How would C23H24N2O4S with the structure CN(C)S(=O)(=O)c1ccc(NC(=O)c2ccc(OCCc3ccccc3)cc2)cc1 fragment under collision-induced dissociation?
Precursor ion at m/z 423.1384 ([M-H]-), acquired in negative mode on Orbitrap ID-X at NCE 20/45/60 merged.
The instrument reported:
122.0246:18 209.0486:18 210.0562:20 314.1190:24 315.1267:22 317.0603:67 318.0678:17 423.1384:100
